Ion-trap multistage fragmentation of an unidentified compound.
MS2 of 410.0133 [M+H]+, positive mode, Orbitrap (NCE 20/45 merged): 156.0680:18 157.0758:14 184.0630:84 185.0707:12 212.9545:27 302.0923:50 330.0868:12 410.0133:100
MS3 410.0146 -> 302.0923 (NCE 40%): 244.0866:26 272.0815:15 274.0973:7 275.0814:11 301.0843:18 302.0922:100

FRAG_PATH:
C19H13BrN3O3+ -(CHBrO)-> C18H12N3O2+
Formula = C19H12BrN3O3
Smiles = Brc1cc2c(cc1C=Nc1c(-c3ccco3)nc3ccccn13)OCO2
